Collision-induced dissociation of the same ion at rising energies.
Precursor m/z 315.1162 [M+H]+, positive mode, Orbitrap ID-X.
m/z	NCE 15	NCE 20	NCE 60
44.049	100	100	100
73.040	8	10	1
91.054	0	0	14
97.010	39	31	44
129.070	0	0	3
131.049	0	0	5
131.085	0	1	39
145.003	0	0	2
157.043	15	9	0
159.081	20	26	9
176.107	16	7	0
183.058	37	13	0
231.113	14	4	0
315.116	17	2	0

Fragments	231.113 C13H15N2O2+, 183.058 C8H11N2OS+, 176.107 C11H14NO+, 159.081 C11H11O+, 157.043 C6H9N2OS+, 131.085 C10H11+, 97.010 C5H5S+, 91.054 C7H7+
Formula	C17H18N2O2S
Smiles	CC(Cc1cc2ccccc2o1)NC(=O)NCc1cccs1
